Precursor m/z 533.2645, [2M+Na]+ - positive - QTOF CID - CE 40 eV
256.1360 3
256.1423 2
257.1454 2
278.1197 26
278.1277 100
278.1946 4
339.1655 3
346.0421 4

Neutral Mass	255.1372
Formula	C15H17N3O
Precursor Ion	C30H34N6NaO2+
Smiles	Cc1ccc(C(=O)Nc2[nH]nc(C3CC3)c2C)cc1
